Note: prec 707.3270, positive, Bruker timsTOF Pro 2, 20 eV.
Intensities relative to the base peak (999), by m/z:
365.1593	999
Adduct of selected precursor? [2M+Na]+. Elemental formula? C18H22N4O3.
